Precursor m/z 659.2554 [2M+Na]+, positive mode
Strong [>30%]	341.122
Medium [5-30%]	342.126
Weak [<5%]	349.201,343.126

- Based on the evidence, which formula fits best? C15H18N4O4
- Assign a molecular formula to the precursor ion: C30H36N8NaO8+
- Assign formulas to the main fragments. 341.122 C15H18N4NaO4+
- MS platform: Bruker timsTOF Pro 2
- CE: stepped 20/40/60 eV
- CCS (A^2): 250.3
